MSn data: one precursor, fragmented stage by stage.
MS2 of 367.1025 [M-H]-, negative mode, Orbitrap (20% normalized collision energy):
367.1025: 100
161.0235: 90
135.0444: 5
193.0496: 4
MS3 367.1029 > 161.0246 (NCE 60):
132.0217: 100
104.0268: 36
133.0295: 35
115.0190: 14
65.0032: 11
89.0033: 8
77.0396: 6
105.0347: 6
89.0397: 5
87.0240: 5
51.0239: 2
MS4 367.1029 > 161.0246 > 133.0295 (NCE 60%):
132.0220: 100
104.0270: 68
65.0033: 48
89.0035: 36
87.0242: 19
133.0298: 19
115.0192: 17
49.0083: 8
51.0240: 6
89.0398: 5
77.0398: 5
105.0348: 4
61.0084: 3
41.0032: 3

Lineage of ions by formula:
C17H19O9- -(C8H14O6)-> C9H5O3- -(CO)-> C8H5O2-
- Based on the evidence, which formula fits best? C17H20O9
- Chemical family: Organooxygen compounds / Alcohols and polyols
- Write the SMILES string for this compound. COC(=O)C1(O)CC(O)C(O)C(OC(=O)C=Cc2ccc(O)c(O)c2)C1
